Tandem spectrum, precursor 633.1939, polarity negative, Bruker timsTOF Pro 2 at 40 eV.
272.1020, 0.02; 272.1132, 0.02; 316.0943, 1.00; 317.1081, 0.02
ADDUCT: [2M-H]-
FORMULA: C15H15N3O5
FRAGMENTS: 316.0943 C15H14N3O5-
